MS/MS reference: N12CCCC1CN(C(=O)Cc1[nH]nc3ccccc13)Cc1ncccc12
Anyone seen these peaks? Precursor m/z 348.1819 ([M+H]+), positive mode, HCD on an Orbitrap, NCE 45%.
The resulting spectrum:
m/z 190.1335, h 100; m/z 189.1256, h 12; m/z 173.1070, h 71; m/z 161.1069, h 6; m/z 159.0912, h 5;
m/z 159.0548, h 54; m/z 131.0600, h 41; m/z 82.0647, h 10
